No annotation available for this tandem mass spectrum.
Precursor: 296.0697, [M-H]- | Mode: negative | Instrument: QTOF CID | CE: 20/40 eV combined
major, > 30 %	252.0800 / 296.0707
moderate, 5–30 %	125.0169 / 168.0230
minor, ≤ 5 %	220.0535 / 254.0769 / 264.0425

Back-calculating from [M-H]-, 296.0697 + 1.0073 yields a neutral mass of 297.0770 Da.
Elemental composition C14H16ClNO4 (+0.6 ppm, RDBE 7), picked from 43 formulas within 10 ppm.
Annotated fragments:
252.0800 C13H15ClNO2-, loss of carbon dioxide (CO2)
220.0535 C12H11ClNO-, loss of C2H4O3
168.0230 C8H7ClNO-, loss of C6H8O3
125.0169 C7H6Cl-, loss of C7H9NO4
For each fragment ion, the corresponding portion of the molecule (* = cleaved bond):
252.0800 *C1(OC)CCN(C(=O)c2cccc(Cl)c2C)C1
220.0535 *C1(*)CCN(C(=O)c2cccc(Cl)c2C)C1
168.0230 *N(*)C(=O)c1cccc(Cl)c1C
125.0169 *c1cccc(Cl)c1C
Structure: COC1(C(=O)O)CCN(C(=O)c2cccc(Cl)c2C)C1 (C14H16ClNO4).
